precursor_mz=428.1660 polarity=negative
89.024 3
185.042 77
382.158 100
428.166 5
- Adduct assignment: [M+HCOO]-
- Deduce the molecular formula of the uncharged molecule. C21H25N3O2S
- Notes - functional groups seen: amide, primary amine, benzene ring, piperidine, thiophene
- Give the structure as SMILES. NCCNC(=O)C1CCCN(C(=O)c2cc3c(s2)-c2ccccc2CC3)C1
- Which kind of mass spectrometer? Bruker timsTOF Pro 2
- Which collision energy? 20/40/60 eV combined
- Collision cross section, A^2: 204.6
